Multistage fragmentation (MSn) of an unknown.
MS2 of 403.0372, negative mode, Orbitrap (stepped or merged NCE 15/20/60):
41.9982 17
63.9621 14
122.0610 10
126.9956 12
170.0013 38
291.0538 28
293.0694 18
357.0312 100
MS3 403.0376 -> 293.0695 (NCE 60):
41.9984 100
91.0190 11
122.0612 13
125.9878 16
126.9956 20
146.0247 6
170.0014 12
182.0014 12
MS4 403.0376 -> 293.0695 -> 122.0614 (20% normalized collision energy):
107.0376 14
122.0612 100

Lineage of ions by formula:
C15H16ClN2O7S- -(CH2O4S)-> C14H14ClN2O3- -(C7H6ClNO2)-> C7H8NO-
Question: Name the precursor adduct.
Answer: [M+HCOO]-
Question: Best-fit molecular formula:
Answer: C14H15ClN2O5S
Question: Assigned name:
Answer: 2-(4-chloro-3-hydroxybenzoyl)-5,5-dioxo-5lambda6-thia-2-azaspiro[3.4]octane-8-carboxamide
Question: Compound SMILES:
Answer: C1(C(N)=O)CCS(=O)(=O)C12CN(C(=O)c1ccc(Cl)c(O)c1)C2
